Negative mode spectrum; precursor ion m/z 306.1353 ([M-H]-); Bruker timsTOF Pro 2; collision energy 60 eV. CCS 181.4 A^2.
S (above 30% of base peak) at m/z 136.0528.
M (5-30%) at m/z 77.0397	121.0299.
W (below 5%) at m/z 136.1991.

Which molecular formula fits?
C16H21NO5
Determine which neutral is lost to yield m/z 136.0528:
C8H12NO3
Hydrogen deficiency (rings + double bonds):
7
2D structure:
COc1cc(C(=O)NC(CC(=O)O)C2CC2)cc(OC)c1C
What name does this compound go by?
3-cyclopropyl-3-[(3,5-dimethoxy-4-methylphenyl)formamido]propanoic acid
